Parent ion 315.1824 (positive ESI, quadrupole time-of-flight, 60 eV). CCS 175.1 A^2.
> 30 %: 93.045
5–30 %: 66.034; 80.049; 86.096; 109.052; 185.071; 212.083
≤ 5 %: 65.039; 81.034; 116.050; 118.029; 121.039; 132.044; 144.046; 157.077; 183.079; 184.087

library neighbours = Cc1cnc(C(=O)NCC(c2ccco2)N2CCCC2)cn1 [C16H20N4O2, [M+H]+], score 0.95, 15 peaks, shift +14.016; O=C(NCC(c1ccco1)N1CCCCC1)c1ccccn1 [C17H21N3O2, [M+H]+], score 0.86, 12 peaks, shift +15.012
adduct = [M+H]+
neutral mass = 314.1743
formula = C17H22N4O2
fragments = 212.083 C12H10N3O+; 93.045 C5H5N2+; 86.096 C5H12N+; 81.034 C5H5O+; 80.049 C5H6N+; 66.034 C4H4N+
smiles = c1(C(=O)NCC(c2ccco2)N2CCCCC2)cnc(C)cn1
